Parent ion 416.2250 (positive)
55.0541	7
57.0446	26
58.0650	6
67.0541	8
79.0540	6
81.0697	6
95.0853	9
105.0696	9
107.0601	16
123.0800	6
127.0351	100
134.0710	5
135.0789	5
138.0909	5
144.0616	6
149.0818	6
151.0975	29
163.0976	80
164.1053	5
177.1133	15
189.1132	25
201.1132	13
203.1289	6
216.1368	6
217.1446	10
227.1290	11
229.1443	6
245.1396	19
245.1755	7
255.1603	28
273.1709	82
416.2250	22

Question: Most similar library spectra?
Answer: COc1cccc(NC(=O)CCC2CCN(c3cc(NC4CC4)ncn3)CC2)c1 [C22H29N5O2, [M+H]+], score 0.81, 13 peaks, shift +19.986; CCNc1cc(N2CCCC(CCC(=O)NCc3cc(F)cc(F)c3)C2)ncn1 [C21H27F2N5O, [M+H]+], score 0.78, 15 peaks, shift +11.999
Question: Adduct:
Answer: [M+H]+
Question: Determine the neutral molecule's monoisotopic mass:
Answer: 415.2184
Question: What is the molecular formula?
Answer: C22H27F2N5O
Question: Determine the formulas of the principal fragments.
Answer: 273.1709 C15H21N4O+, 255.1603 C15H19N4+, 163.0976 C8H11N4+, 151.0975 C7H11N4+, 127.0351 C7H5F2+
Question: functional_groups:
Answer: amide; benzene ring; piperidine; pyrimidine; aryl fluoride
Question: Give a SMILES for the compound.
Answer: O=C(CCC1CCN(c2cc(NC3CC3)ncn2)CC1)NCc1cc(F)ccc1F
Question: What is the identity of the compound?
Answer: 3-{1-[6-(CYCLOPROPYLAMINO)PYRIMIDIN-4-YL]PIPERIDIN-4-YL}-N-[(2,5-DIFLUOROPHENYL)METHYL]PROPANAMIDE
Question: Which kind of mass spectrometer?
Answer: Orbitrap ID-X
Question: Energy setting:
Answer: NCE 60
